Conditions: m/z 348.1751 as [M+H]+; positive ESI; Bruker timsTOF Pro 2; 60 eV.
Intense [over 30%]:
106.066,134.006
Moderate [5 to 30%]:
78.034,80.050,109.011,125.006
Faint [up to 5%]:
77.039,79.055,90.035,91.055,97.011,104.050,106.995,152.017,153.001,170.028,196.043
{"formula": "C18H25N3O2S", "fragments": "152.017 C7H6NOS+; 125.006 C6H5OS+; 109.011 C6H5S+; 106.066 C7H8N+; 90.035 C6H4N+; 80.050 C5H6N+; 78.034 C5H4N+; 77.039 C6H5+", "groups": "secondary amine, sulfonamide, benzene ring, pyridine", "smiles": "CC(NCc1ccccc1S(=O)(=O)NC(C)(C)C)c1ccccn1"}
